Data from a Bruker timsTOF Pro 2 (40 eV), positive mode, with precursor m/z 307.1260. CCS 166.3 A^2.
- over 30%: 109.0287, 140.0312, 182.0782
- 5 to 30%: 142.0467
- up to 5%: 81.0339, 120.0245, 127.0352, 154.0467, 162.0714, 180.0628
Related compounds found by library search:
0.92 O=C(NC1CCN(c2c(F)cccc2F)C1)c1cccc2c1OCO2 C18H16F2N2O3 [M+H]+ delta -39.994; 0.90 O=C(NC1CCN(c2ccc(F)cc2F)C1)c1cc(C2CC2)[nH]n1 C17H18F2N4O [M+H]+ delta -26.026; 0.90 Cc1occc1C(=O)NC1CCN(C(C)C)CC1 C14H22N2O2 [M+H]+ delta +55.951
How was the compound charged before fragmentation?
[M+H]+
Formula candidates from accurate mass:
C9H16F2N8S (+0.2 ppm), C16H16F2N2O2 (+2.4 ppm), C11H22F3O4P (-6.7 ppm); 39 CHNOPSFCl formulas within 10 ppm
Which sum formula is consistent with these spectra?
C16H16F2N2O2
SMILES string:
o1ccc(C)c1C(=O)NC1CCN(c2ccc(F)cc2F)C1
